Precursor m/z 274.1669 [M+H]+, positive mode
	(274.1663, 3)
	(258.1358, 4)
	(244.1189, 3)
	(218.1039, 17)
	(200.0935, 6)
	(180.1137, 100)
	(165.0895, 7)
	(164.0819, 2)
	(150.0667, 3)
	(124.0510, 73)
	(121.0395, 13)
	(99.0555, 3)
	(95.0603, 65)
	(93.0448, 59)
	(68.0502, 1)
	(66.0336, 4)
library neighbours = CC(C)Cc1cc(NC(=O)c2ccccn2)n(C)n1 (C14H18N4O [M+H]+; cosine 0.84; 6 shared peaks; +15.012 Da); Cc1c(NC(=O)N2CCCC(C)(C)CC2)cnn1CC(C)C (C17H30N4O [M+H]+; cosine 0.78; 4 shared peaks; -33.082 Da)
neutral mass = 273.1590
candidate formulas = C6H21ClFN9 (+1.4 ppm), C14H19N5O (+2.4 ppm), C13H24ClN3O (-4.3 ppm), C9H19F4N5 (+7.2 ppm); 10 CHNOPSFCl formulas within 10 ppm
formula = C14H19N5O
groups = amide, pyrazole
smiles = Cc1cnc(C(=O)Nc2cc(C(C)(C)C)nn2C)cn1
name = N-(3-tert-butyl-1-methyl-1H-pyrazol-5-yl)-5-methylpyrazine-2-carboxamide
instrument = Bruker timsTOF Pro 2
collision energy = 40 eV
ccs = 170.8
